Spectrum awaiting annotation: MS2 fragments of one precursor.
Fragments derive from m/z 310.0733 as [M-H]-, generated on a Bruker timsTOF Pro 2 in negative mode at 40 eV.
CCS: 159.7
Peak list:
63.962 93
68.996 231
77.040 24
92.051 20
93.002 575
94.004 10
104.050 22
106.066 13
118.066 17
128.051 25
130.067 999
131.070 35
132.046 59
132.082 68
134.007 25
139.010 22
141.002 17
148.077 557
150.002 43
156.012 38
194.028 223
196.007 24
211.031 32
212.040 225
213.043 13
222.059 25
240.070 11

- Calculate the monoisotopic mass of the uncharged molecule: 311.0803
- Which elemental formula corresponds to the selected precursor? C12H15F3NO3S-
- Write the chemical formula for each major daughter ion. 212.040 C9H10NO3S-, 148.077 C9H10NO-, 130.067 C9H8N-, 93.002 C2H5O2S-, 68.996 CF3-
- Peak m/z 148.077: C9H10NO-
- Single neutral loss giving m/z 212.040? C3H5F3
- what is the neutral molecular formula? C12H16F3NO3S
- Determine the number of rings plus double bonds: 4
- Which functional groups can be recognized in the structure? alcohol; aniline nitrogen; benzene ring; trifluoromethyl
- Suggested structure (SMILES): CCS(=O)(=O)c1ccccc1NCC(C)(O)C(F)(F)F
- Assigned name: 3-{[2-(ethanesulfonyl)phenyl]amino}-1,1,1-trifluoro-2-methylpropan-2-ol
